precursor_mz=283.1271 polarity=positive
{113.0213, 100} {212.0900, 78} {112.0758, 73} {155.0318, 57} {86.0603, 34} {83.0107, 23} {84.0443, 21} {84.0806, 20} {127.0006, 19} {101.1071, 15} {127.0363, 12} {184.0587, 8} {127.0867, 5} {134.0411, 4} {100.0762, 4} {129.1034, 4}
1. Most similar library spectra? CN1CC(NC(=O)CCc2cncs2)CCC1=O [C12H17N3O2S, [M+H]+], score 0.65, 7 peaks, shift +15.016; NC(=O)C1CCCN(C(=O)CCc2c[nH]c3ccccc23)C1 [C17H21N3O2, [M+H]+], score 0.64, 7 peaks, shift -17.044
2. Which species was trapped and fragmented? [M+H]+
3. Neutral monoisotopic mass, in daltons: 282.1191
4. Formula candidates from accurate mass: C11H17F3N2O3 (+2.5 ppm), C8H19ClN6O3 (-3.2 ppm), C9H14F4N6 (-6.3 ppm), C19H16F2 (-7.7 ppm); 23 CHNOPSFCl formulas within 10 ppm
5. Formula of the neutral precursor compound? C11H17F3N2O3
6. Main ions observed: 212.0900 C8H13F3NO2+; 155.0318 C5H6F3O2+; 113.0213 C3H4F3O+; 112.0758 C6H10NO+; 86.0603 C4H8NO+; 84.0806 C5H10N+; 84.0443 C4H6NO+; 83.0107 C2H2F3+
7. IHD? 3
8. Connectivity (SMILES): CC1C(=O)NCCCN1C(=O)CCOCC(F)(F)F
9. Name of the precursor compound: 3-methyl-4-[3-(2,2,2-trifluoroethoxy)propanoyl]-1,4-diazepan-2-one
10. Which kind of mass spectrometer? Bruker timsTOF Pro 2
11. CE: 40 eV
12. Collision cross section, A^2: 153.4
